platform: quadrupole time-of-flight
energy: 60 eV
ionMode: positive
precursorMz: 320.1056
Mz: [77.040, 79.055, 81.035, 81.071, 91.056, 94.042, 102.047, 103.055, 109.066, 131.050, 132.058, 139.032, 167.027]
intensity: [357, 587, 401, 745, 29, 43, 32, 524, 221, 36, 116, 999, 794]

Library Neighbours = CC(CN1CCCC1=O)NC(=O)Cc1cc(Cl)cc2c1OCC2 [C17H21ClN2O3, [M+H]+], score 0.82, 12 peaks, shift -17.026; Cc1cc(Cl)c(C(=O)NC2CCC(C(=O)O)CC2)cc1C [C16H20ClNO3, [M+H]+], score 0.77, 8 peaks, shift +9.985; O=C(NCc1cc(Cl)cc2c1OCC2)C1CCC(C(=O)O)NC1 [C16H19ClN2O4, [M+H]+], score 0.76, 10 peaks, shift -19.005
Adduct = [M+H]+
Neutral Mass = 319.0975
Candidate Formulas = C17H18ClNO3 (+2.5 ppm), C7H16ClF2N7O3 (+3.8 ppm), C12H15F6NO2 (-7.4 ppm), C11H16F2N5O2P (-8.3 ppm); 58 CHNOPSFCl formulas within 10 ppm
Formula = C17H18ClNO3
Fragments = 167.027 C9H8ClO+, 139.032 C8H8Cl+, 81.071 C6H9+
Rdbe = 9
Groups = amide, benzene ring, furan, aryl chloride
Smiles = C1Cc2cc(Cl)cc(CC(=O)NC(C)Cc3ccco3)c2O1
